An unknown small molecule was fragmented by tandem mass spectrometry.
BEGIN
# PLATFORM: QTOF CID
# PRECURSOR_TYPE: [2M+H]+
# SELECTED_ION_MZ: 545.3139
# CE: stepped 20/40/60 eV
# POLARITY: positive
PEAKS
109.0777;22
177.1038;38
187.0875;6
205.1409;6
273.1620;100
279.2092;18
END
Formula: C16H20N2O2
Smiles: O=C(Nc1cccc(NC(=O)C2CC2)c1)C1CCCC1
